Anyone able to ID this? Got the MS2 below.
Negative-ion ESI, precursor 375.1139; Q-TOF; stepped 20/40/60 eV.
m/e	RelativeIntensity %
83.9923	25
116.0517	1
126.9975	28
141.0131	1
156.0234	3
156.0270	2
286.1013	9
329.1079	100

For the [M+HCOO]- case the neutral comes to 375.1139 - 44.9982 = 330.1157 Da.
Elemental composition C16H18N4O2S (+2.0 ppm, RDBE 10), picked from 67 formulas within 10 ppm.
The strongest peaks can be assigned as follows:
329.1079 C16H17N4O2S-, loss of formic acid from the adduct (CH2O2)
286.1013 C15H16N3OS-, loss of C2H3NO3
126.9975 C4H3N2OS-, loss of C13H16N2O3
83.9923 C3H2NS-, loss of C14H17N3O4
Parts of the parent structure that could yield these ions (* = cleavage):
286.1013 *c1csc(CNC(=O)NC2CCCc3ccccc32)n1
126.9975 *c1nc(C(N)=O)cs1
83.9923 *c1csc(*)n1
Note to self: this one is C(NC(=O)NC1CCCc2ccccc21)c1nc(C(N)=O)cs1, C16H18N4O2S.
